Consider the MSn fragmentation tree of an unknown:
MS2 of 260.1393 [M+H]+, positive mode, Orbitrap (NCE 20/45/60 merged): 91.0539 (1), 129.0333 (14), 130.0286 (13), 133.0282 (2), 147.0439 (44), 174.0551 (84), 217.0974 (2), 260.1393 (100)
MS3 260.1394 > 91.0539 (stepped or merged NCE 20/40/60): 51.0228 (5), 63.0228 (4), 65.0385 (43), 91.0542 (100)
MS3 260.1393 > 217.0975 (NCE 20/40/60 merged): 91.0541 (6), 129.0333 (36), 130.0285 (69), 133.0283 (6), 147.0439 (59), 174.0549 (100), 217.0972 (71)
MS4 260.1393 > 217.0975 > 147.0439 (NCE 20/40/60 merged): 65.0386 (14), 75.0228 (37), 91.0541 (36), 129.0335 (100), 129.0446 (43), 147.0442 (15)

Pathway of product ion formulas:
C14H18N3O2+ -(C7H11N3O2)-> C7H7+
C14H18N3O2+ -(C2H5N)-> C12H13N2O2+
1. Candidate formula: C14H17N3O2
2. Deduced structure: O=C1c2ccccc2C(=O)N1CCN1CCNCC1
